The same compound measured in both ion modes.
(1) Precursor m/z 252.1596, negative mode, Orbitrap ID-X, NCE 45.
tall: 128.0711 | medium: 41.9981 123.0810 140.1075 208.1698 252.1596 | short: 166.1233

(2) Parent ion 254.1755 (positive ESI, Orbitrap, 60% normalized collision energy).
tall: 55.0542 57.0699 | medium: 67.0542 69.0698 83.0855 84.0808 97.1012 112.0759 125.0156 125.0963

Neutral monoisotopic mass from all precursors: 253.1669 from 252.1596 as [M-H]-; 253.1682 from 254.1755 as [M+H]+.
Composition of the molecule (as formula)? C14H23NO3. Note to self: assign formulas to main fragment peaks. from the [M-H]- precursor, 208.1698 C13H22NO-, 140.1075 C8H14NO-, 128.0711 C6H10NO2-, 123.0810 C8H11O-, 41.9981 CNO-. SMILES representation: CC1(C)C(C(=O)N2CCC(C(=O)O)CC2)C1(C)C.
